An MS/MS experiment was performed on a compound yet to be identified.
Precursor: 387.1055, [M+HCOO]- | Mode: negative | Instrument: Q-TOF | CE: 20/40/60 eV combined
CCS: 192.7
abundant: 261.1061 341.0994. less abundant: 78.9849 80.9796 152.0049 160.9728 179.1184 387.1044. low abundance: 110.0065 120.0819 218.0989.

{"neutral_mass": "342.1072", "precursor_ion": "C16H23N2O5S2-", "fragments": "341.0994 C15H21N2O3S2-; 261.1061 C14H17N2OS-; 179.1184 C10H15N2O-; 160.9728 C5H5O2S2-; 152.0049 C6H4N2OS-; 80.9796 C4HS-; 78.9849 CH3O2S-", "neutral_losses": "CH2O2 (formic acid from the adduct) to 341.0994", "formula": "C15H22N2O3S2", "rdbe": "6", "groups": "urea; thiophene", "smiles": "CS(=O)(=O)c1ccc(CNC(=O)NCC2CCCC23CC3)s1", "name": "1-[(5-methanesulfonylthiophen-2-yl)methyl]-3-({spiro[2.4]heptan-4-yl}methyl)urea"}
